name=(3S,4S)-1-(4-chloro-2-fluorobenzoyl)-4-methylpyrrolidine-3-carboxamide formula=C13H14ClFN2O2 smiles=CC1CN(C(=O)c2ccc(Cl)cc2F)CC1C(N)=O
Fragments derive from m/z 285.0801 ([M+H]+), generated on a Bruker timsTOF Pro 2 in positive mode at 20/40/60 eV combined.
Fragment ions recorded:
above 30% of base peak: 156.986
5-30%: 108.985	128.991	268.054	285.081
Ion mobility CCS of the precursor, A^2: 159.7
